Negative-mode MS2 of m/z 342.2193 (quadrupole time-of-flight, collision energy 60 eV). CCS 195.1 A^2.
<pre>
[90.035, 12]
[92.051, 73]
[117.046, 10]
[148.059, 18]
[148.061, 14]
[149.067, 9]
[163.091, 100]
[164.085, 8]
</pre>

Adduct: [M-H]-
Formula: C20H29N3O2
Precursor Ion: C20H28N3O2-
Smiles: C1C2CCC(C)(C1NC(=O)c1ccc(C(=O)N(C)C)nc1C)C2(C)C
